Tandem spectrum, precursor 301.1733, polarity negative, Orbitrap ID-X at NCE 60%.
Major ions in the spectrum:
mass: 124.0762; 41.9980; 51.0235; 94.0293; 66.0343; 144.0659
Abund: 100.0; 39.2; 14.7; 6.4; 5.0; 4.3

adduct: [M-H]-
formula: C15H24F2N2O2
smiles: CC(C)NC(=O)C1CCCC(NC(=O)C2C(C)C2(F)F)C1
